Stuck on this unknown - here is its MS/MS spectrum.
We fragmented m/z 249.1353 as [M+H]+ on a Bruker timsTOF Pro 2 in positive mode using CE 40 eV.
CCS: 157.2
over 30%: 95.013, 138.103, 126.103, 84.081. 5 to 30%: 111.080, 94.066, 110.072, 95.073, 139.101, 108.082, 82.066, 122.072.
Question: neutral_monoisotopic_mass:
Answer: 248.1273
Question: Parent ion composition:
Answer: C12H17N4O2+
Question: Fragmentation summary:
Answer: 138.103 C7H12N3+, 126.103 C6H12N3+, 95.013 C5H3O2+
Question: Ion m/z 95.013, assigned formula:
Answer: C5H3O2+
Question: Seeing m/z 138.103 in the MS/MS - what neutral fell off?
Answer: C5H5NO2
Question: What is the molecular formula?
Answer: C12H16N4O2
Question: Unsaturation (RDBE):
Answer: 7
Question: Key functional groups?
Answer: amide, furan
Question: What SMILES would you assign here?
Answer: CC(C)c1nnc(CNC(=O)c2ccco2)n1C
